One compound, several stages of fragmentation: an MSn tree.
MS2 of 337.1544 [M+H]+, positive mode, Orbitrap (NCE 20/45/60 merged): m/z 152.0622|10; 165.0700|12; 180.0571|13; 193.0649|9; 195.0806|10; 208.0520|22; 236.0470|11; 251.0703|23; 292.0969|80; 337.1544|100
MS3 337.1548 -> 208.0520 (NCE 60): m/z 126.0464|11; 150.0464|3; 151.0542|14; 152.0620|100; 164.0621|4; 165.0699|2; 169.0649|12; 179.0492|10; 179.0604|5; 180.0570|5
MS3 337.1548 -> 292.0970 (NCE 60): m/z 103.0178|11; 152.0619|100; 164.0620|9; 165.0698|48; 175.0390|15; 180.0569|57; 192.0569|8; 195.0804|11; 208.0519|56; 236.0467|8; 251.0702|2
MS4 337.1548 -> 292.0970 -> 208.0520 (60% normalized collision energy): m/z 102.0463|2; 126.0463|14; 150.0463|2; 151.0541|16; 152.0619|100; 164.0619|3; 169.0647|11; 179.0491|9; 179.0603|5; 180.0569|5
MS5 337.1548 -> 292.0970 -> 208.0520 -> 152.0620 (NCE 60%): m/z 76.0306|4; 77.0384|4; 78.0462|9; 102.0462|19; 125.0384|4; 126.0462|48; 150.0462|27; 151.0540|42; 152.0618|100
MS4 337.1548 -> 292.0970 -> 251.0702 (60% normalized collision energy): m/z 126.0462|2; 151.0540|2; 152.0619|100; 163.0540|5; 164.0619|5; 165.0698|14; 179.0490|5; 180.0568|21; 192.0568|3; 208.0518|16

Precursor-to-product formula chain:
C20H21N2O3+ -(C6H13N2O)-> C14H8O2+
C20H21N2O3+ -(C2H7N)-> C18H14NO3+ -(C4H6NO)-> C14H8O2+ -(C2O2)-> C12H8+
C20H21N2O3+ -(C2H7N)-> C18H14NO3+ -(C2H3N)-> C16H11O3+
Formula	C20H20N2O3
Smiles	COc1ccc2occ(C(=O)c3ccc(N=C(C)N(C)C)cc3)c2c1
